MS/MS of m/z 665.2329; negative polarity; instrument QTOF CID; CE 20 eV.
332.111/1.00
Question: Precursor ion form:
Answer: [2M-H]-
Question: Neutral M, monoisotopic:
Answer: 333.1188
Question: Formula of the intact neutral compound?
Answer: C15H18F3NO4
Question: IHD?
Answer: 6
